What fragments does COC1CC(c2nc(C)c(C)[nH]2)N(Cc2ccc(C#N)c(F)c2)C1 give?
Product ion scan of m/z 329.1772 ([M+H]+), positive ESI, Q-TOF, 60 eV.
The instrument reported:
INTENSE, above 30% of base peak: 134.0407 [C8H5FN+]. MODERATE, 5-30%: 97.0764 [C5H9N2+] 107.0295 [C7H4F+] 147.0923 135.0920 [C8H11N2+]. FAINT, below 5%: 70.0654 [C4H8N+] 201.0830 [C12H10FN2+] 109.0763 [C6H9N2+] 123.0921 [C7H11N2+] 151.0872 [C8H11N2O+].
CCS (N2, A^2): 173.1
